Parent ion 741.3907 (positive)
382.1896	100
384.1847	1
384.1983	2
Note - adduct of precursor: [2M+Na]+
Mass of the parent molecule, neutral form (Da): 359.1998
What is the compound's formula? C23H25N3O
Determine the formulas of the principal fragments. 382.1896 C23H25N3NaO+
From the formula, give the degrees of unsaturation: 13
Which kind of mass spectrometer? Bruker timsTOF Pro 2
Collision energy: 60 eV
Collision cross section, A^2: 274.3
